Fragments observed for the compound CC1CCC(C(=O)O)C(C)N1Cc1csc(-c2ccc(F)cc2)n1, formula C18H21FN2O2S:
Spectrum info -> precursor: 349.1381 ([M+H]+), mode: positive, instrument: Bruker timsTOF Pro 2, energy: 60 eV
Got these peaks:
70.9960/44 95.0300/4[C6H4F+] 122.0410/100 145.0117/3 165.0179/12 192.0287/38[C10H7FNS+]
